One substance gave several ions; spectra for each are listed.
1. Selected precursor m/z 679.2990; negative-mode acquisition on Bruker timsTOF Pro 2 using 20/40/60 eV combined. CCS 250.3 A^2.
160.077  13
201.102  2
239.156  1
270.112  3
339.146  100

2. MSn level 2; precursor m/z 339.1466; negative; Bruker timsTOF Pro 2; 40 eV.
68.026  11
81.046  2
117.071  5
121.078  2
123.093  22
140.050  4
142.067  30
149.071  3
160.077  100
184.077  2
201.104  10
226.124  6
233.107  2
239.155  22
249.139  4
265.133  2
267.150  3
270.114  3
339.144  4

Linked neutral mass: 340.1531 from 679.2990 as [2M-H]-, 340.1539 from 339.1466 as [M-H]-
Question: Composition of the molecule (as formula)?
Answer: C18H20N4O3
Question: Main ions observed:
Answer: from the [M-H]- precursor, 226.124 C15H16NO-; 160.077 C10H10NO-; 142.067 C10H8N-; 117.071 C9H9-; 68.026 C2H2N3-
Question: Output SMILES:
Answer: O=C(NC1CC(C(=O)O)CC1n1ccnn1)c1cccc2c1CCC2
